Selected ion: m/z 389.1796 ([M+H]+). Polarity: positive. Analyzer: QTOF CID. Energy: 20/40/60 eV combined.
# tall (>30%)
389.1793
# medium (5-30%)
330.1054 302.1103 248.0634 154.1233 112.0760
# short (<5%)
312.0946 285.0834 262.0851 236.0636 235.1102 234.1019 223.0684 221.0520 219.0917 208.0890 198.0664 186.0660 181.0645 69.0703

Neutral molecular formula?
C20H22F2N4O2
Compound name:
1-[3-cyano-6-(difluoromethoxy)quinolin-4-yl]-N-propylpiperidine-4-carboxamide
Which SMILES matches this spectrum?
CCCNC(=O)C1CCN(c2c(C#N)cnc3ccc(OC(F)F)cc23)CC1
